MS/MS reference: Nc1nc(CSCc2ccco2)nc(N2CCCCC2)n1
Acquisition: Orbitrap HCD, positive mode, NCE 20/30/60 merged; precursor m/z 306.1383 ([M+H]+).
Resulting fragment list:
53.0383,16 | 81.0331,100 | 125.0148,4 | 156.9869,3 | 193.1318,4 | 224.0960,12 | 306.1377,65.
